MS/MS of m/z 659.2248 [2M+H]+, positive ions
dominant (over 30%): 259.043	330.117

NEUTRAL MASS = 329.1086
FORMULA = C18H19NO3S
SMILES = c1ccccc1S(=O)(=O)Cc1cccc(C(=O)N(C)C2CC2)c1
NAME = 3-[(benzenesulfonyl)methyl]-N-cyclopropyl-N-methylbenzamide
INSTRUMENT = Bruker timsTOF Pro 2
COLLISION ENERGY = 40 eV
CCS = 244.5
